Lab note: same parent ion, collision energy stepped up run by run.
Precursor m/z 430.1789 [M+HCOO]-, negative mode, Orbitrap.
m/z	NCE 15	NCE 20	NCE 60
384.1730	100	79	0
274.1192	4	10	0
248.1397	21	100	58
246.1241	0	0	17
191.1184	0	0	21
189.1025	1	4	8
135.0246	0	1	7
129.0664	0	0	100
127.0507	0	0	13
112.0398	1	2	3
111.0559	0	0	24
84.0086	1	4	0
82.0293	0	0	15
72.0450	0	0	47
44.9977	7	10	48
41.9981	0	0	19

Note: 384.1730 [C21H23FN3O3-] is the top peak at low CE, replaced by 129.0664 [C5H9N2O2-] once the energy is high.
Q: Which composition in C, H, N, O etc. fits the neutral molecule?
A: C21H24FN3O3
Q: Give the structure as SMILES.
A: CCc1cnccc1CNC(=O)C1CC(O)CN1C(=O)Cc1ccccc1F
